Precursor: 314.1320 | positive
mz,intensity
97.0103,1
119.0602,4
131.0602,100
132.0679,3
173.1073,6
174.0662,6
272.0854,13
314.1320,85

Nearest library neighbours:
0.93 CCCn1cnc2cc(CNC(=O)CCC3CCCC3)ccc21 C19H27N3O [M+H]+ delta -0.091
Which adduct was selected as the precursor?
[M+H]+
Formula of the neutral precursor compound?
C17H19N3OS
Deduce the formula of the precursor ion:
C17H20N3OS+
Can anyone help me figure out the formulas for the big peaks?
272.0854 C14H14N3OS+; 174.0662 C9H8N3O+; 173.1073 C11H13N2+; 131.0602 C8H7N2+; 119.0602 C7H7N2+
Substructures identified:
amide, benzene ring, thiophene, imidazole
Putative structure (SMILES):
CC(C)n1cnc2cc(CNC(=O)Cc3ccsc3)ccc21
What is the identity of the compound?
N-{[1-(PROPAN-2-YL)-1H-1,3-BENZODIAZOL-5-YL]METHYL}-2-(THIOPHEN-3-YL)ACETAMIDE
Which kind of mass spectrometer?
Orbitrap ID-X
Energy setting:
merged NCE 20/45/60
